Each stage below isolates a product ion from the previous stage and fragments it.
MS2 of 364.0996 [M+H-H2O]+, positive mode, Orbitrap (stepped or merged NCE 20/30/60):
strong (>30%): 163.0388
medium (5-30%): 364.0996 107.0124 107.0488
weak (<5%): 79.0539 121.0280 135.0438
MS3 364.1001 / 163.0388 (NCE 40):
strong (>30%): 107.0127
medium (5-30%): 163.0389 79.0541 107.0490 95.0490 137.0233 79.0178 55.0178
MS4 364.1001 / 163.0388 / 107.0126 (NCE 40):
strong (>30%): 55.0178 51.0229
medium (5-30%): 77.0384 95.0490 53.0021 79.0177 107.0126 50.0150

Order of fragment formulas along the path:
C21H18NO3S+, minus C12H11NS gives C9H7O3+, minus C3H4O gives C6H3O2+
{"formula": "C21H19NO4S", "smiles": "O=C(NCC(O)c1ccc(-c2cccs2)cc1)c1cccc2c1OCCO2"}
